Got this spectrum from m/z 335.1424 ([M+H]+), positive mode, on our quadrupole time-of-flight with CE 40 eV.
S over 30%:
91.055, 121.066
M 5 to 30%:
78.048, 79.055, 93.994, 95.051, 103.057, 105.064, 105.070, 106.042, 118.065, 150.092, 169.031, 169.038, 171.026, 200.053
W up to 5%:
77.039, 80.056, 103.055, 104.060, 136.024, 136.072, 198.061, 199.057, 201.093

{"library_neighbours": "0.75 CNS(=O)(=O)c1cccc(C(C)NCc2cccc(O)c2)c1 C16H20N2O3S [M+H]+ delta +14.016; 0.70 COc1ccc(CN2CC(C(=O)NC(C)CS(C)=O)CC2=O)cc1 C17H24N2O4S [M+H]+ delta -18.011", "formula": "C17H22N2O3S", "precursor_ion": "C17H23N2O3S+", "fragments": "169.031 C8H9O2S+, 150.092 C9H12NO+, 121.066 C8H9O+, 118.065 C8H8N+, 105.070 C8H9+, 95.051 C6H7O+, 93.994 CH4NO2S+, 91.055 C7H7+", "diagnostic_ions": "91.055 = benzyl/tropylium", "rdbe": "8", "smiles": "CNS(=O)(=O)c1cccc(C(C)NCc2cccc(OC)c2)c1"}
